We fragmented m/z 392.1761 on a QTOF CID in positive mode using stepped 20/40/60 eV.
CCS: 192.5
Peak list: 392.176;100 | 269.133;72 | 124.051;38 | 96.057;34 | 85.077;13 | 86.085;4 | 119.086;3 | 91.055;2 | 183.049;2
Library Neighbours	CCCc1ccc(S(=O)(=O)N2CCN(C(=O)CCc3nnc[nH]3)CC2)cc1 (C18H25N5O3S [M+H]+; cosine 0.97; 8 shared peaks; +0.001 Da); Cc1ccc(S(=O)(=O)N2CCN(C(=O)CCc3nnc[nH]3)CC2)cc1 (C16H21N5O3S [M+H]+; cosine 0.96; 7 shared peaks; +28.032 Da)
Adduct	[M+H]+
Neutral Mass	391.1678
Candidate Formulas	C14H24F2N7O2P (-2.3 ppm), C18H25N5O3S (+2.6 ppm), C12H30ClN5O5S (+8.2 ppm); 98 CHNOPSFCl formulas within 10 ppm
Formula	C18H25N5O3S
Fragments	269.133 C13H21N2O2S+; 124.051 C5H6N3O+; 96.057 C4H6N3+; 86.085 C4H10N2+; 85.077 C4H9N2+
Rdbe	9
Smiles	CC(C)c1ccc(S(=O)(=O)N2CCN(C(=O)CCc3nnc[nH]3)CC2)cc1
Name	1-{4-[4-(propan-2-yl)benzenesulfonyl]piperazin-1-yl}-3-(4H-1,2,4-triazol-3-yl)propan-1-one
